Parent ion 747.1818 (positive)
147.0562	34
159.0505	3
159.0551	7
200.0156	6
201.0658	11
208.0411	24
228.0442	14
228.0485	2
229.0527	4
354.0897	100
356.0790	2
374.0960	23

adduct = [2M+H]+
formula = C18H13F2N3O4
fragments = 201.0658 C11H9N2O2+; 200.0156 C8H4F2NO3+; 159.0551 C9H7N2O+
smiles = O1c2cc(NC(=O)CCn3ncc(=O)c4ccccc43)ccc2OC1(F)F
instrument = Bruker timsTOF Pro 2
collision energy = 60 eV
ccs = 244.6
